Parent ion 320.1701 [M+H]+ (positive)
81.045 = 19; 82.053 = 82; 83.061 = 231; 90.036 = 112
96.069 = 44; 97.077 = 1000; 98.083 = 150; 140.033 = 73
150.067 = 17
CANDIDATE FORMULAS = C10H22ClN9O (-2.4 ppm), C11H25F3N3O2P (-2.6 ppm), C13H20F3N5O (+2.6 ppm), C15H21N5O3 (-5.1 ppm), C13H26ClN5S (+9.6 ppm); 21 CHNOPSFCl formulas within 10 ppm
FORMULA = C13H20F3N5O
FRAGMENTS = 140.033 C4H5F3NO+; 97.077 C5H9N2+; 83.061 C4H7N2+; 82.053 C4H6N2+
SMILES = CN(CC(F)(F)F)C(=O)N1CCN(C)C(c2nccn2C)C1
NAME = N,4-dimethyl-3-(1-methyl-1H-imidazol-2-yl)-N-(2,2,2-trifluoroethyl)piperazine-1-carboxamide
INSTRUMENT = Bruker timsTOF Pro 2
COLLISION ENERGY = 60 eV
CCS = 162.9
